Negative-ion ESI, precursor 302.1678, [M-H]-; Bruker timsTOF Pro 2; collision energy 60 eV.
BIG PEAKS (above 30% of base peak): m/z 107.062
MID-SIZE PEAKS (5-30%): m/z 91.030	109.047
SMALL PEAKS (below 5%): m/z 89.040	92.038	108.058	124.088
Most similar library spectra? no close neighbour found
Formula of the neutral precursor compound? C17H22FN3O
Proposed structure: CC(CC(=O)NC(C)(C)c1ncc[nH]1)Cc1cccc(F)c1
Any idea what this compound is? 4-(3-fluorophenyl)-N-[2-(1H-imidazol-2-yl)propan-2-yl]-3-methylbutanamide
